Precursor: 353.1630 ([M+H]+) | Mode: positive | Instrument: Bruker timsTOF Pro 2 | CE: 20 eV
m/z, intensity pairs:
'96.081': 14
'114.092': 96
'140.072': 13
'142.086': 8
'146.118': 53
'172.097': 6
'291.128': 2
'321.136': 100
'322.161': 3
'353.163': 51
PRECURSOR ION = C18H26ClN2O3+
NEUTRAL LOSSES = CH4O (methanol) to 321.136
FORMULA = C18H25ClN2O3
NAME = 3-(hydroxymethyl)-3-methoxy-N-[(1r,3r)-3-(3-chlorophenyl)cyclobutyl]piperidine-1-carboxamide
SMILES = COC1(CO)CCCN(C(=O)NC2CC(c3cccc(Cl)c3)C2)C1
